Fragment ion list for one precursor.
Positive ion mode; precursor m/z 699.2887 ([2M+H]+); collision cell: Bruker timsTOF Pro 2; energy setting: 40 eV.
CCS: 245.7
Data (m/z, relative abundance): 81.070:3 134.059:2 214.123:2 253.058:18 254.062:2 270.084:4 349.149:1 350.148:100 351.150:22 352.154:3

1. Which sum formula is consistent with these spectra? C18H18F3N3O
2. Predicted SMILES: CC12CC(CN1C(=O)c1ccc(Cn3ccc(C(F)(F)F)n3)cc1)C2
